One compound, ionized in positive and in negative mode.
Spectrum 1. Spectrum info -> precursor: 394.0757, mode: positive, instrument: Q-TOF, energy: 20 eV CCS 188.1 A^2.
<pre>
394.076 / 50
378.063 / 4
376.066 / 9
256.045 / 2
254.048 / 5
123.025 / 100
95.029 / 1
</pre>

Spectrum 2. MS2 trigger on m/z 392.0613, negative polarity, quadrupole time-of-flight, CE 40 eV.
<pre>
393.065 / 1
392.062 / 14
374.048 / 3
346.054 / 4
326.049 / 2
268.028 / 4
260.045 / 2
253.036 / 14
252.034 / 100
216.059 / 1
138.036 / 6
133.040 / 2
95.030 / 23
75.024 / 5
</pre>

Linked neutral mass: 393.0684 from 394.0757 as [M+H]+, 393.0686 from 392.0613 as [M-H]-
1. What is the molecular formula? C21H13ClFN3O2
2. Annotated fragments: from the [M-H]- precursor, 346.054 C20H10ClFN3-, 268.028 C14H7ClN3O-, 138.036 C7H5FNO-, 95.030 C6H4F-, 75.024 C6H3-
3. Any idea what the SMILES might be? O=C(Nc1ccc(Cl)cc1-c1nc2ccccc2nc1O)c1ccc(F)cc1
